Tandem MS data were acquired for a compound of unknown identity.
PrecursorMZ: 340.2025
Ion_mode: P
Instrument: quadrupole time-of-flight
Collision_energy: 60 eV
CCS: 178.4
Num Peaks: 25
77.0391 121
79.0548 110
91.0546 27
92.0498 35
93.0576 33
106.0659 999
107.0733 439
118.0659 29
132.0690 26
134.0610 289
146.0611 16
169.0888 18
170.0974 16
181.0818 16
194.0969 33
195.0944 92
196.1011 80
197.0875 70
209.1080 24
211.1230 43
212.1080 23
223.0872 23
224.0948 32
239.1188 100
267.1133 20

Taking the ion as [M+H]+, the neutral mass is 340.2025 - 1.0073 = 339.1952 Da.
10 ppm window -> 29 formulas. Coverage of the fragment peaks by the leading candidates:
C20H25N3O2 +1.6 ppm, 97%
C18H30NO3P -3.3 ppm, 91%
C13H22FN9O +6.2 ppm, 97%
Parsimony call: C20H25N3O2 (+1.6 ppm, RDBE 10) beats C13H22FN9O, which covers the fragments equally but needs more heteroatom kinds.
Reading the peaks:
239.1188 C15H15N2O+, loss of C5H11NO
134.0610 C8H8NO+, loss of C12H18N2O
107.0733 C7H9N+, loss of C13H17N2O2
106.0659 C7H8N+, loss of C13H18N2O2
77.0391 C6H5+, loss of C14H21N3O2; phenyl
Structure: O=C(c1cc(NC(=O)Cc2ccc(C)nc2)ccc1C)N(C)C(C)C (C20H25N3O2).
